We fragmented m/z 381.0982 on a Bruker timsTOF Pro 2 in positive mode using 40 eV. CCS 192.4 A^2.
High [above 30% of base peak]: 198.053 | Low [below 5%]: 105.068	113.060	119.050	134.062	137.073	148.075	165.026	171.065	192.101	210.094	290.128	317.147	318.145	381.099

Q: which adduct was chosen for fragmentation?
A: [M+Na]+
Q: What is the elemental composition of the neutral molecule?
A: C19H19ClN2O3
Q: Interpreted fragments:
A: 198.053 C10H9NNaO2+; 148.075 C9H10NO+
Q: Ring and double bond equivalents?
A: 11
Q: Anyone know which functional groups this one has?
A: amide; benzene ring; pyridine; aryl chloride
Q: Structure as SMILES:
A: O=C(c1cc2c([nH]c1=O)CCCC2)N1CC(Oc2ccccc2Cl)C1
Q: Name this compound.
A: 3-[3-(2-chlorophenoxy)azetidine-1-carbonyl]-1,2,5,6,7,8-hexahydroquinolin-2-one
